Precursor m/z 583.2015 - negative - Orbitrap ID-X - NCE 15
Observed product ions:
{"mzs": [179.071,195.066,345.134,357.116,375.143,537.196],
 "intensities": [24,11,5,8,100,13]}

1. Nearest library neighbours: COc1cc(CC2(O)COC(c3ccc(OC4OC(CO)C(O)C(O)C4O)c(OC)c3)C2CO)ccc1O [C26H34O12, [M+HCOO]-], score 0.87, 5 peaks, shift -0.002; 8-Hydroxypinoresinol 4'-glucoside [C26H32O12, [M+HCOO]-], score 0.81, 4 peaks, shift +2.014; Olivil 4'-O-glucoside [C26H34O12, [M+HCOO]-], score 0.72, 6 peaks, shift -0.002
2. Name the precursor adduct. [M+HCOO]-
3. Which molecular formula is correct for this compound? C26H34O12
4. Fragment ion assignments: 537.196 C26H33O12-, 375.143 C20H23O7-, 345.134 C19H21O6-, 195.066 C10H11O4-, 179.071 C10H11O3-
